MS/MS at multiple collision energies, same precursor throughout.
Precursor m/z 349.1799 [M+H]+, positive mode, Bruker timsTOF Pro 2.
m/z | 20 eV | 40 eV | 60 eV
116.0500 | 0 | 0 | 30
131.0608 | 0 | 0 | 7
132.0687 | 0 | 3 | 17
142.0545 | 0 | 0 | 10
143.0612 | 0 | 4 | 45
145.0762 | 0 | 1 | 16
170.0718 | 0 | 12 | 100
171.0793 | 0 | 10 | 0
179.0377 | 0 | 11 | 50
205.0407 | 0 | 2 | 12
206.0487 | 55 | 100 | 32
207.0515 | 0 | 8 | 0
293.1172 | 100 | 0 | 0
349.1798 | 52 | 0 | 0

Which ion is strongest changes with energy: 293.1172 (C14H18ClN4O+) at the low end, 170.0718 (C10H8N3+) at the high end.
Q: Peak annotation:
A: 293.1172 C14H18ClN4O+; 206.0487 C10H9ClN3+; 170.0718 C10H8N3+; 145.0762 C9H9N2+; 143.0612 C9H7N2+; 132.0687 C8H8N2+; 116.0500 C8H6N+
Q: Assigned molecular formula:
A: C18H25ClN4O
Q: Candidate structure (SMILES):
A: Cc1ccc(CNC2CC(C)(C)OC2(C)C)c(-n2cc(Cl)cn2)n1
